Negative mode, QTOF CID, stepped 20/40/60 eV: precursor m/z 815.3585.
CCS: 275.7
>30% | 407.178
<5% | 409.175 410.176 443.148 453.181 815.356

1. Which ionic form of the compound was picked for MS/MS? [2M-H]-
2. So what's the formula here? C19H28N4O4S
